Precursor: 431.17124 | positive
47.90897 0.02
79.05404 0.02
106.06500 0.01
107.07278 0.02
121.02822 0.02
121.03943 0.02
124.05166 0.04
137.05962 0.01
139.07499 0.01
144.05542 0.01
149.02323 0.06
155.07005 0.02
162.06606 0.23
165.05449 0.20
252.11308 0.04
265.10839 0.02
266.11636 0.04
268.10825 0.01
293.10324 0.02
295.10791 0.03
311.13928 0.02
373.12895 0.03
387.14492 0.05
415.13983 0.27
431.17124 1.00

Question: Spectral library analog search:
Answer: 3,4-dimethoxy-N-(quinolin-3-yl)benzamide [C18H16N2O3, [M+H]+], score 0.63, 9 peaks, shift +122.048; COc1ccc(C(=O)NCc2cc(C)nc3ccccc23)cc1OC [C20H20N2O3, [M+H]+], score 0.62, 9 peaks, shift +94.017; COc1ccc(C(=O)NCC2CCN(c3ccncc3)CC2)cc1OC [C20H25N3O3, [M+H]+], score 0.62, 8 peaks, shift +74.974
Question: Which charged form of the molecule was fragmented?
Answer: [M+H]+
Question: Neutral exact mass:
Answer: 430.1641
Question: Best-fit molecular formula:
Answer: C24H22N4O4
Question: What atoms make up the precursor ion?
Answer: C24H23N4O4+
Question: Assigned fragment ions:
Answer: 415.13983 C23H19N4O4+, 165.05449 C9H9O3+, 162.06606 C8H8N3O+
Question: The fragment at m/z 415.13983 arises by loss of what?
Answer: CH4
Question: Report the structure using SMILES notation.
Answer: COc1ccc(C(=O)Nc2ccc(-n3c(C)nc4ncccc4c3=O)cc2C)cc1OC
Question: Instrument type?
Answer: Orbitrap ID-X
Question: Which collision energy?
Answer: NCE 20/60 merged
